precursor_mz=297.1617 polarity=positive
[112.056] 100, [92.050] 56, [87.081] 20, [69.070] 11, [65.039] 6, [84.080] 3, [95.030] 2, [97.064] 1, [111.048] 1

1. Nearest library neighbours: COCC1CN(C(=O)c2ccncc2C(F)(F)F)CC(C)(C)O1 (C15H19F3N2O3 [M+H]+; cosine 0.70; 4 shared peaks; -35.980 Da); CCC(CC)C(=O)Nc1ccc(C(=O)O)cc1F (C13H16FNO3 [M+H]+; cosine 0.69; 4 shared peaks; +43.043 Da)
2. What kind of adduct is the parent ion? [M+H]+
3. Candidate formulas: C15H21FN2O3 (+2.7 ppm), C13H26FO4P (-2.9 ppm), C10H19F3N6O (-9.5 ppm); 25 CHNOPSFCl formulas within 10 ppm
4. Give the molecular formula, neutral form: C15H21FN2O3
5. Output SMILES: CCC(C)(CC(=O)OC)NCC(=O)Nc1ccccc1F
6. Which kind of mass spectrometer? Bruker timsTOF Pro 2
7. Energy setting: 60 eV
8. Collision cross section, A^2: 169.6
